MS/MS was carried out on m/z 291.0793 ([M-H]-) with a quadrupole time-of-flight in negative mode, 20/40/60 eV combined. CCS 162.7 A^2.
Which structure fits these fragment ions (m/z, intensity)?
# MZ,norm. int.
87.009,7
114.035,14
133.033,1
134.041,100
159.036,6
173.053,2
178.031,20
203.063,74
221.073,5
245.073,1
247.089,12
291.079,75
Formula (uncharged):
C14H13FN2O4
Structure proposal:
O1CCN(C(=O)c2cc3c(F)cccc3[nH]2)CC1C(=O)O
